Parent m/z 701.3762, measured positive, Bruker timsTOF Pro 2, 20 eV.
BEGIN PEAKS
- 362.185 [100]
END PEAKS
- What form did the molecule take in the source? [2M+Na]+
- Suggest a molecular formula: C20H25N3O2
- Determine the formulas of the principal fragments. 362.185 C20H25N3NaO2+
- Anyone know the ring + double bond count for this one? 10
